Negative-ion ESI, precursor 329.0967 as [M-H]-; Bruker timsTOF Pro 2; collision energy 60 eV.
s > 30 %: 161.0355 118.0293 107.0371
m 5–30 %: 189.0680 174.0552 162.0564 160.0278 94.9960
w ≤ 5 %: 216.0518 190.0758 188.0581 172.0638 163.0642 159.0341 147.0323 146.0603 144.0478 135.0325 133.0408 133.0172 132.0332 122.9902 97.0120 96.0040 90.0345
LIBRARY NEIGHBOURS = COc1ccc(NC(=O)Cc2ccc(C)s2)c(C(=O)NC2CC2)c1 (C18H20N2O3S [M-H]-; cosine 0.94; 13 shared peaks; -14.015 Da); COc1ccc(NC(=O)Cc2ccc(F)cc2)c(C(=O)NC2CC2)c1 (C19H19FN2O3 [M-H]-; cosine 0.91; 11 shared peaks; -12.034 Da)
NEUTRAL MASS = 330.1038
CANDIDATE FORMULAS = C17H18N2O3S (+0.5 ppm), C8H17F2N6O4P (+6.9 ppm), C15H15FN6S (-7.0 ppm), C9H23ClN6OS2 (-7.1 ppm); 74 CHNOPSFCl formulas within 10 ppm
FORMULA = C17H18N2O3S
SMILES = C(=O)(Cc1cccs1)Nc1ccc(OC)cc1C(=O)NC1CC1
NAME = N-cyclopropyl-5-methoxy-2-[2-(thiophen-2-yl)acetamido]benzamide
